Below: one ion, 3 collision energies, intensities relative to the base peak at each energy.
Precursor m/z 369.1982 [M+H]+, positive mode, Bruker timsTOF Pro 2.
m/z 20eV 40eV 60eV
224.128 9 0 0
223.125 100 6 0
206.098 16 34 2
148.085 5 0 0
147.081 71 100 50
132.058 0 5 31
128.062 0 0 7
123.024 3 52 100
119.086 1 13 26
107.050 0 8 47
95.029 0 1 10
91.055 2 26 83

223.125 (C12H16FN2O+) is most intense at low collision energy but is overtaken by 123.024 (C7H4FO+) at high collision energy.
- Can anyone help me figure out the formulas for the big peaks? 223.125 C12H16FN2O+; 206.098 C12H13FNO+; 147.081 C10H11O+; 123.024 C7H4FO+; 91.055 C7H7+
- Which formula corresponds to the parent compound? C22H25FN2O2
- Molecular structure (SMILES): O=C(c1ccccc1F)N1CCC(NC2CCCOc3ccccc32)CC1
